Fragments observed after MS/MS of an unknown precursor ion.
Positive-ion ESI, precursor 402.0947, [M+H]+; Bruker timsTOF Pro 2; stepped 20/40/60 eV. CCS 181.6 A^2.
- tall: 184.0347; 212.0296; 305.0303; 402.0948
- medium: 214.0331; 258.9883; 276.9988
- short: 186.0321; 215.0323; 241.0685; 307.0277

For [M+H]+ the neutral molecule weighs 402.0947 - 1.0073 = 401.0874.
Elemental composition C19H19N3O3S2 (+1.6 ppm, RDBE 12), picked from 184 formulas within 10 ppm.
Here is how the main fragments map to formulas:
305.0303 C15H13O3S2+, loss of C4H7N3
276.9988 C13H9O3S2+, loss of C6H11N3
258.9883 C13H7O2S2+, loss of C6H13N3O
184.0347 C12H8S+, loss of C7H12N3O3S
Which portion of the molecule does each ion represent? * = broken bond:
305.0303 *C(=O)c1ccccc1Sc1ccc(S(=O)(=O)CC)cc1
276.9988 *C(=O)c1ccccc1Sc1ccc(S(*)(=O)=O)cc1
258.9883 *CS(=O)(=O)c1ccc(Sc2ccccc2*)cc1
184.0347 *c1ccc(Sc2ccccc2*)cc1
Best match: CCS(=O)(=O)c1ccc(Sc2ccccc2C(=O)Nc2cnn(C)c2)cc1 [C19H19N3O3S2]
